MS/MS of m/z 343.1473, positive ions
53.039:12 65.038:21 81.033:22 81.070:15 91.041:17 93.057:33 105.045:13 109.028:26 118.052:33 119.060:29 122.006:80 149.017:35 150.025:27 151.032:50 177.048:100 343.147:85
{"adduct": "[M+H]+", "formula": "C19H22N2O2S", "precursor_ion": "C19H23N2O2S+", "rdbe": "10", "groups": "thioether, benzene ring, imidazole", "smiles": "CCC(C)Oc1ccc(OCCSc2nc3ccccc3[nH]2)cc1", "instrument": "Orbitrap ID-X, MSn scans merged into one pseudo-MS2", "collision_energy": "NCE 20/40/45/60 merged"}
